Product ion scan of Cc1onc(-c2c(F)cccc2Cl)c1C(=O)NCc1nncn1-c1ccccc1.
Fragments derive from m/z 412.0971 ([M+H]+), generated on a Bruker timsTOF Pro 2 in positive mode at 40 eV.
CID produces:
strong (>30%): 195.997 [C9H4ClFNO+]
medium (5-30%): 146.072 158.072 168.002 [C8H4ClFN+] 175.099
weak (<5%): 131.061
Collision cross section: 190.4
